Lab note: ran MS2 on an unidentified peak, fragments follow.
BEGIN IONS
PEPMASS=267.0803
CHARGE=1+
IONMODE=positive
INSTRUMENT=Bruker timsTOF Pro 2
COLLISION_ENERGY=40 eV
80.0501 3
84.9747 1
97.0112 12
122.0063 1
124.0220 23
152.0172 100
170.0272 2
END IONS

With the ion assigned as [M+H]+, the free molecule has mass 267.0803 - 1.0073 = 266.0730.
31 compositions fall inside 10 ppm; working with C12H14N2O3S (+1.9 ppm; RDBE 7).
Top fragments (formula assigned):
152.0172 C7H6NOS+, loss of C5H9NO2
124.0220 C6H6NS+, loss of C6H9NO3
80.0501 C5H6N+, loss of C7H9NO3S
For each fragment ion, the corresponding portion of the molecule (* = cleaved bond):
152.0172 *C(=O)c1csc(C2CC2)n1
124.0220 *c1csc(C2CC2)n1
In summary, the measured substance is O=C(O)C1CCCN1C(=O)c1csc(C2CC2)n1, of composition C12H14N2O3S.
